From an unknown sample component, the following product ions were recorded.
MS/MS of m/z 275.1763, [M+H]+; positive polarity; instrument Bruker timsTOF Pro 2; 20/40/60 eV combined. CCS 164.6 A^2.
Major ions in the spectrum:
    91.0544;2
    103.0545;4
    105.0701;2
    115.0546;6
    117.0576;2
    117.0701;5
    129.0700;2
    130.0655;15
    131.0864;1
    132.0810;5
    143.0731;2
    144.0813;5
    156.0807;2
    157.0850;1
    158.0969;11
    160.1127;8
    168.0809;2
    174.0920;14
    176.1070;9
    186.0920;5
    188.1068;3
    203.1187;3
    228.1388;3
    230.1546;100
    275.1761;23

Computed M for [M+H]+: 275.1763 - 1.0073 = 274.1690
We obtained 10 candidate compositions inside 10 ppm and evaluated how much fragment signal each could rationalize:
C16H22N2O2 +3.3 ppm, 98%
C11H23ClN6 +6.4 ppm, 11%
C9H19FN8O +8.9 ppm, 34%
Note: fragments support C16H22N2O2 best. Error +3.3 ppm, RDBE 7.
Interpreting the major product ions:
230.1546 C15H20NO+, loss of formamide (or NH3 + CO) (CH3NO)
186.0920 C12H12NO+, loss of C4H11NO
176.1070 C11H14NO+, loss of C5H9NO
174.0920 C11H12NO+, loss of C5H11NO
160.1127 C11H14N+, loss of C5H9NO2
158.0969 C11H12N+, loss of C5H11NO2
132.0810 C9H10N+, loss of C7H13NO2
130.0655 C9H8N+, loss of C7H15NO2
115.0546 C9H7+, loss of C7H16N2O2
Product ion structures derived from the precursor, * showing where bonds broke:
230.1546 *C1Cc2ccccc2CN1CCOC1CCC1
186.0920 *CCN1Cc2ccccc2CC1C(*)=O
176.1070 *OCCN1Cc2ccccc2CC1*
160.1127 *CCN1Cc2ccccc2CC1*
Spectrum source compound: NC(=O)C1Cc2ccccc2CN1CCOC1CCC1, C16H22N2O2.
